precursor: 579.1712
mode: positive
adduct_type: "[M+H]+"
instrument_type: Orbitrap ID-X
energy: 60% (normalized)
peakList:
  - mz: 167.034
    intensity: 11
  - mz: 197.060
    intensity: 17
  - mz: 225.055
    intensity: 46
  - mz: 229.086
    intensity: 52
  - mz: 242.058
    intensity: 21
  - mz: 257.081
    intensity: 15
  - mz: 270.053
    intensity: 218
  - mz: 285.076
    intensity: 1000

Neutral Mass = 578.1636
Candidate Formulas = C25H23F5N8OS (+0.6 ppm), C27H30O14 (+0.6 ppm), C22H32Cl2N6O8 (-3.4 ppm), C19H32Cl2F3N8O3P (-4.3 ppm); 396 CHNOPSFCl formulas within 5 ppm
Formula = C27H30O14
Fragments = 285.076 C16H13O5+, 270.053 C15H10O5+, 225.055 C14H9O3+
Name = 6''-O-xylosyl-glycitin
Smiles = COc1cc2c(=O)c(-c3ccc(O)cc3)coc2cc1OC1OC(COC2OCC(O)C(O)C2O)C(O)C(O)C1O
